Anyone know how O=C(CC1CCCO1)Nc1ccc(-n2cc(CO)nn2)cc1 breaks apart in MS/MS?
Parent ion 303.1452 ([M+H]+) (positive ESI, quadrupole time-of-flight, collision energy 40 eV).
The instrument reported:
71.050 20
89.040 2
91.055 2
116.050 11
118.066 12
128.050 12
143.061 86
145.076 100
169.076 2
171.056 7
187.088 2
